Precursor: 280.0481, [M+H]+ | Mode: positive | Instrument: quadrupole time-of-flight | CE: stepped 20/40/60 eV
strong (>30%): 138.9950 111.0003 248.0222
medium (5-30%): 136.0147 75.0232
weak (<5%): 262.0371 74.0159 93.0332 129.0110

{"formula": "C12H10ClN3O3", "smiles": "COC(=O)c1n[nH]cc1NC(=O)c1ccccc1Cl"}
